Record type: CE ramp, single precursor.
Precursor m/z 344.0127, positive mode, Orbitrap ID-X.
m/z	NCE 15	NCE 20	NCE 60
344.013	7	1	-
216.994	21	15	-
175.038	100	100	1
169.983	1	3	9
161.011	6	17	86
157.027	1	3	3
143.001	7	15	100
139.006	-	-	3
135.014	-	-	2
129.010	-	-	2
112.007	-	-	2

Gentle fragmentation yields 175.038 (C5H8ClN4O+) as the main ion, while stronger fragmentation makes 143.001 (C5H4ClN2O+) the main ion.
Ionization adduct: [M+H]+. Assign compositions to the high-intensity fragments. 216.994 C6H6ClN4OS+, 175.038 C5H8ClN4O+, 143.001 C5H4ClN2O+. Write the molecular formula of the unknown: C12H11Cl2N5OS. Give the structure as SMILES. Cn1cc(Cl)c(C(=O)NNC(=S)Nc2cccc(Cl)c2)n1.
